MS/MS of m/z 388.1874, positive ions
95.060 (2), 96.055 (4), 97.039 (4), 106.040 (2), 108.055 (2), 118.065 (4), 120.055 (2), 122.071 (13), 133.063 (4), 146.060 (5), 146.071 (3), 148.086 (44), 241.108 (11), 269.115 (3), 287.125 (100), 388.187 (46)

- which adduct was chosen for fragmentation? [M+H]+
- What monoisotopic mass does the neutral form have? 387.1808
- From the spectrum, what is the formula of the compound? C21H21N7O
- Neutral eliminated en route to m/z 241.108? C8H9N3
- Sum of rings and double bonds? 15
- Name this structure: 1-{6-[4-(PYRIMIDIN-2-YL)PIPERAZIN-1-YL]PYRIDAZINE-3-CARBONYL}-2,3-DIHYDRO-1H-INDOLE
- Structure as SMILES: O=C(c1ccc(N2CCN(c3ncccn3)CC2)nn1)N1CCc2ccccc21
- Instrument: Orbitrap ID-X
- Which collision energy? stepped or merged NCE 20/30/60
